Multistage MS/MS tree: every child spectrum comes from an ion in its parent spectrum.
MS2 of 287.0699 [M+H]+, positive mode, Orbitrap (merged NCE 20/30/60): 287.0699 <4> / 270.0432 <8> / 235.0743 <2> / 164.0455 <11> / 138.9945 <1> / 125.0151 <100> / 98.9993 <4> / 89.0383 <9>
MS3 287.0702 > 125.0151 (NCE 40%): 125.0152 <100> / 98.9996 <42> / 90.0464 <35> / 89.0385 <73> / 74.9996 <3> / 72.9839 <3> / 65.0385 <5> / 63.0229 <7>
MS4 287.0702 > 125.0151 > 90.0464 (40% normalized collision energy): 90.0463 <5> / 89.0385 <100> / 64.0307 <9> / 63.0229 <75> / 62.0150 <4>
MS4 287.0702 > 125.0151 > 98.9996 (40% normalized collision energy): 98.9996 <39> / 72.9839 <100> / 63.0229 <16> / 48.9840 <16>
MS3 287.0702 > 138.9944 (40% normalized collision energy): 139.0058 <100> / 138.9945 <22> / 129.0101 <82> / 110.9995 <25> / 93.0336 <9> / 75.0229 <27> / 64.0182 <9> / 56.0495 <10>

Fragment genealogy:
C14H12ClN4O+ -(C7H6N4O)-> C7H6Cl+ -(Cl)-> C7H6+
C14H12ClN4O+ -(C7H6N4O)-> C7H6Cl+ -(C2H2)-> C5H4Cl+
1. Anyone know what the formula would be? C14H11ClN4O
2. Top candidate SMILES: O=C(NCc1cccc(Cl)c1)c1cc2ncccn2n1
